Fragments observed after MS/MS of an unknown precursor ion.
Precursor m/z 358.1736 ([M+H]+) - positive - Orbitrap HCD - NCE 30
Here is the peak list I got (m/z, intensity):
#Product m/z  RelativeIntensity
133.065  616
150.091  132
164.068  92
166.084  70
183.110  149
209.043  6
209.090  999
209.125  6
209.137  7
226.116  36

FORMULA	C17H22F3N3O2
SMILES	N(C(=O)NCC1CCN(CC(F)(F)F)C1)C1c2ccccc2CC1O
